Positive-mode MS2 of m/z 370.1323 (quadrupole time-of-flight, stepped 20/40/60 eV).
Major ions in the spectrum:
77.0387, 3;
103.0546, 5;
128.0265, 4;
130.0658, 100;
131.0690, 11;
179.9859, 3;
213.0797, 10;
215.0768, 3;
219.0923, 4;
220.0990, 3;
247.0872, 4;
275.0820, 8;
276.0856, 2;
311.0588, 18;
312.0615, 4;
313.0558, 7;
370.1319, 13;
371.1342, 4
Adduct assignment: [M+H]+
Formula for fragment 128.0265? C6H7ClN+
From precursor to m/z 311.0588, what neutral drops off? C3H9N
From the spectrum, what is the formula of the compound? C20H20ClN3O2
Proposed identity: 4-chloro-3-[2-(1H-indol-3-yl)acetamido]-N-(propan-2-yl)benzamide
Which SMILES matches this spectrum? CC(C)NC(=O)c1ccc(Cl)c(NC(=O)Cc2c[nH]c3ccccc23)c1
